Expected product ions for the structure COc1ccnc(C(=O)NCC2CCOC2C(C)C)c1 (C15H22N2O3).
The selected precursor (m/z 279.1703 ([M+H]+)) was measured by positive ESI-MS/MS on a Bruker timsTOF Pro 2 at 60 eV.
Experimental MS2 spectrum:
mz,intensity,formula
108.045,100,C6H6NO+
93.021,21,C5H3NO+
78.034,5,C5H4N+
126.055,4,C6H8NO2+
79.054,3,C6H7+
81.070,2,C6H9+
